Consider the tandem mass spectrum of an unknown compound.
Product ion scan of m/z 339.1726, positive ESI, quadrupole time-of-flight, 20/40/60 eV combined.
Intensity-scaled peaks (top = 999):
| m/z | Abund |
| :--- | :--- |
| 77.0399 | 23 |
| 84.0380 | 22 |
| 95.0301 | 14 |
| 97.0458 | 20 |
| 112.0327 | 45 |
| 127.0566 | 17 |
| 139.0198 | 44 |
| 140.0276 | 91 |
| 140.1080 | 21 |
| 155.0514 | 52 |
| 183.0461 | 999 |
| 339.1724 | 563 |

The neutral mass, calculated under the [M+H]+ assumption, is 339.1726 - 1.0073 = 338.1653 Da.
Formula: C17H23FN2O4, +3.4 ppm, RDBE 7 (one of 45 candidates at 10 ppm).
Product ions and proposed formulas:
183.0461 C9H8FO3+, loss of C8H16N2O
155.0514 C8H8FO2+, loss of C9H16N2O2
140.0276 C7H5FO2+, loss of C10H19N2O2
139.0198 C7H4FO2+, loss of C10H20N2O2
112.0327 C6H5FO+, loss of C11H19N2O3
Hit: 6-(2-fluoro-4,5-dimethoxybenzoyl)-4-methyl-octahydro-2H-pyrido[4,3-b][1,4]oxazine, C17H23FN2O4, C1CN(C)C2CN(C(=O)c3cc(OC)c(OC)cc3F)CCC2O1
